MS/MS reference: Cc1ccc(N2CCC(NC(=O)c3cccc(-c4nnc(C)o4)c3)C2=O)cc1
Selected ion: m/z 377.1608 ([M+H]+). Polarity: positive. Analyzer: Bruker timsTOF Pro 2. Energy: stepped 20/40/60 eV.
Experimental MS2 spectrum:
187.051:100 377.162:59 174.092:55 359.152:42 159.056:29 90.035:24 118.030:20 120.082:6 146.097:6 146.061:4 118.066:4 131.074:4
CCS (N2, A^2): 201.6
